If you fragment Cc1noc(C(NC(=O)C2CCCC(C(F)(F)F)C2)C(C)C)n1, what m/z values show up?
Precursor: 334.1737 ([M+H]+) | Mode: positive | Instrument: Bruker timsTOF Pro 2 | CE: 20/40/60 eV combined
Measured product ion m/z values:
strong (>30%): 334.1751 151.0739 131.0673 111.0615
medium (5-30%): 250.1419 179.0686 156.1140 139.0876 109.0459 91.0551 72.0820
weak (<5%): 103.0362
CCS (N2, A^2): 176.1
